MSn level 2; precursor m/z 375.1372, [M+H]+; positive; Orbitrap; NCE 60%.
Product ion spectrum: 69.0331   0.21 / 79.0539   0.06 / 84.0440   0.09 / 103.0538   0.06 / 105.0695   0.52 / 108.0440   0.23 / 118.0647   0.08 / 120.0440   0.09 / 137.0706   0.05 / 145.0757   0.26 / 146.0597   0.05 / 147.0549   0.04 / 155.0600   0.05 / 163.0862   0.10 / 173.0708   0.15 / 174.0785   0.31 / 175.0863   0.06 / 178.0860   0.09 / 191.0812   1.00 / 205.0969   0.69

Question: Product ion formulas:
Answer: 205.0969 C11H13N2O2+, 191.0812 C10H11N2O2+, 105.0695 C8H9+
Question: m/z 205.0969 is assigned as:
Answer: C11H13N2O2+
Question: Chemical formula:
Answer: C19H22N2O4S
Question: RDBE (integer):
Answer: 10
Question: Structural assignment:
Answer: COc1ccc(NS(=O)(=O)CCc2ccccc2)cc1N1CCCC1=O
